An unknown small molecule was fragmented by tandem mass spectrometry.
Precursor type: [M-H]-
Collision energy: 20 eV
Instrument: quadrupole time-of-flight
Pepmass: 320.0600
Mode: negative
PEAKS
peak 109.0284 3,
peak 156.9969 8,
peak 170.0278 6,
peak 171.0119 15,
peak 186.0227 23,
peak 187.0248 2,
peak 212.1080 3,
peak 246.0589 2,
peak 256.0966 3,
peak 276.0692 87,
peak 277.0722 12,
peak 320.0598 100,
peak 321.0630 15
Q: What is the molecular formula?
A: C15H15NO5S
Q: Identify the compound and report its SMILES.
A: COc1cccc(S(=O)(=O)NCc2ccc(C(=O)O)cc2)c1
